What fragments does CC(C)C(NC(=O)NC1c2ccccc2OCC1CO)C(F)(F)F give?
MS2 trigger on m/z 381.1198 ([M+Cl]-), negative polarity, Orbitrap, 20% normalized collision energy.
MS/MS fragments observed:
- Dominant [30-100%]: 381.1193 / 345.1426 / 204.0657
- Intermediate [5-30%]: 325.1359 / 148.0396 / 44.9977
- Minor [0-5%]: 178.0862
